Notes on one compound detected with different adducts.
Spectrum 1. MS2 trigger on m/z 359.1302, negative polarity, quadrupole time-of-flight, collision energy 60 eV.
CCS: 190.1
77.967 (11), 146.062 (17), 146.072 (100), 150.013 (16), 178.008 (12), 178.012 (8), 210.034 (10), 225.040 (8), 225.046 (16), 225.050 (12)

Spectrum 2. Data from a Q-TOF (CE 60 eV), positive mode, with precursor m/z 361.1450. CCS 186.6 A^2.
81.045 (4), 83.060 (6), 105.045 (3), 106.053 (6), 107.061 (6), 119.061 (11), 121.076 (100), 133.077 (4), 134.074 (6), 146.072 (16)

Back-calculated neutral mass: 360.1375 from 359.1302 as [M-H]-; 360.1377 from 361.1450 as [M+H]+.
Give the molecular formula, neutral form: C16H20N6O2S. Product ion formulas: from the [M-H]- precursor, 210.034 C8H8N3O2S-; 178.008 C7H4N3OS-; 150.013 C6H4N3S-; 146.072 C8H8N3-; 77.967 NO2S-. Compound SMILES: c1cn2c(n1)CC(CNS(=O)(=O)c1cnc3c(c1)c(C)nn3C)CC2. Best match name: N-({5H,6H,7H,8H-imidazo[1,2-a]pyridin-7-yl}methyl)-1,3-dimethyl-1H-pyrazolo[3,4-b]pyridine-5-sulfonamide.
